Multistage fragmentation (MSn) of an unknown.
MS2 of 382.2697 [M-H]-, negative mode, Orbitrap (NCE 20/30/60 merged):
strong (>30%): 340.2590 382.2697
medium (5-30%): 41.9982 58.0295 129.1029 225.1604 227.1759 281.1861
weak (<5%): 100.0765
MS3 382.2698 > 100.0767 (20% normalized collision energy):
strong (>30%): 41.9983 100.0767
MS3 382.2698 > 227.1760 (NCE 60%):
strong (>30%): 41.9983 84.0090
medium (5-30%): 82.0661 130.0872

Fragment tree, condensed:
C20H36N3O4- -(C15H26N2O3)-> C5H10NO-
C20H36N3O4- -(C8H13NO2)-> C12H23N2O2-
{"formula": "C20H37N3O4", "smiles": "N(C(C)=O)C(CC(C)C)C(=O)NC(CC(C)C)C(=O)NC(C=O)CCCC", "name": "Calpain inhibitor I"}
